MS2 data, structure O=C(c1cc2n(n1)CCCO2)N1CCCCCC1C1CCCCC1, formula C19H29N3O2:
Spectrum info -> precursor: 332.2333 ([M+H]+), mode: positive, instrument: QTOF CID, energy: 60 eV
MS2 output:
intense (above 30% of base peak): [151.0510 [C7H7N2O2+]]
moderate (5-30%): [68.0133 [C3H2NO+] 95.0243 [C4H3N2O+]]
faint (below 5%): [93.0449 [C5H5N2+] 123.0192 [C5H3N2O2+] 123.0560 [C6H7N2O+]]
